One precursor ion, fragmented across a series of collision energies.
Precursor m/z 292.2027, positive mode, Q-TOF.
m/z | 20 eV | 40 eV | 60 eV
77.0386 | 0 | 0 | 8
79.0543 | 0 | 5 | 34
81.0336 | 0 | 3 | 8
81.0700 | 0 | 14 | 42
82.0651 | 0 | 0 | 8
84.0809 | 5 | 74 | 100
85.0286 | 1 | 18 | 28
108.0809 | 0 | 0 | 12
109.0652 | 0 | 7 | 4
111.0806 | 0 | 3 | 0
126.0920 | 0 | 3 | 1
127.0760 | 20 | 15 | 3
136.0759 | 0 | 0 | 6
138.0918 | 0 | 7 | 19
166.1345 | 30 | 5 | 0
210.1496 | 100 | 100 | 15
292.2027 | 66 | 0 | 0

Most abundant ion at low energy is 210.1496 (C12H20NO2+); at high energy it is 84.0809 (C5H10N+).
adduct	[M+H]+
fragments	210.1496 C12H20NO2+, 166.1345 C9H16N3+, 138.0918 C8H12NO+, 127.0760 C7H11O2+, 108.0809 C7H10N+, 85.0286 C4H5O2+, 84.0809 C5H10N+, 81.0700 C6H9+
formula	C16H25N3O2
smiles	Cc1cnn(CC2CCCN2C(=O)CCC2CCCO2)c1
